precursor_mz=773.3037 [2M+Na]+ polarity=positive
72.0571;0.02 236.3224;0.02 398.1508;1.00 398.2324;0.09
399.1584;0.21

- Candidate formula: C22H21N3O3
- Give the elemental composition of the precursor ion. C44H42N6NaO6+
- Which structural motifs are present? amide, methoxy, benzene ring, pyridine
- Can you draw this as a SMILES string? COc1ccc2nc(C)c(C(=O)Nc3cccc(C(=O)NC4CC4)c3)cc2c1
- Instrument: Bruker timsTOF Pro 2
- Energy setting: 20 eV
- CCS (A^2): 280.4
